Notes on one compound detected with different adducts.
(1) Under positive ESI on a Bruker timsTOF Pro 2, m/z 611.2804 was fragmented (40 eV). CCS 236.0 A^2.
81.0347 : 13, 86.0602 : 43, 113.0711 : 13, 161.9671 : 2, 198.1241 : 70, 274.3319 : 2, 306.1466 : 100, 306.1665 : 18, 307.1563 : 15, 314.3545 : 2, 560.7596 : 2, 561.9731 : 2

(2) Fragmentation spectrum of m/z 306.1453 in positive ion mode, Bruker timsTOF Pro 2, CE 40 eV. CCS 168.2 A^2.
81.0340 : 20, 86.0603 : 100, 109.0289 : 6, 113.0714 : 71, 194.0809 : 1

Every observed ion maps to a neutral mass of 305.1366 from 611.2804 as [2M+H]+, 305.1380 from 306.1453 as [M+H]+.
FORMULA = C15H19N3O4
FRAGMENTS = from the [M+H]+ precursor, 113.0714 C5H9N2O+; 109.0289 C6H5O2+; 86.0603 C4H8NO+; 81.0340 C5H5O+
SMILES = CC(C)c1nnc(C2COCCN2C(=O)Cc2ccoc2)o1
